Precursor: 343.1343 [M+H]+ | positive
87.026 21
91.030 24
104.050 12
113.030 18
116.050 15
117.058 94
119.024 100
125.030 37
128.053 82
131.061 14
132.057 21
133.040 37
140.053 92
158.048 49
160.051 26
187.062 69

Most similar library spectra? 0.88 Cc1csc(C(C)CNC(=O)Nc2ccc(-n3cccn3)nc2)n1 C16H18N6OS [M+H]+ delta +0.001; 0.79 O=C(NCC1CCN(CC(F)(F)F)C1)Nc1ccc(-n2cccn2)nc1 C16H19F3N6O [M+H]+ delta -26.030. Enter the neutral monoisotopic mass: 342.1263. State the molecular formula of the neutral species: C16H18N6OS. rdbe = 11. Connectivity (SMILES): CCc1cnc(CCNC(=O)Nc2ccc(-n3cccn3)nc2)s1. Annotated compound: 3-[2-(5-ethyl-1,3-thiazol-2-yl)ethyl]-1-[6-(1H-pyrazol-1-yl)pyridin-3-yl]urea. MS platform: Bruker timsTOF Pro 2. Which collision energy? 60 eV. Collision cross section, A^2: 188.7.
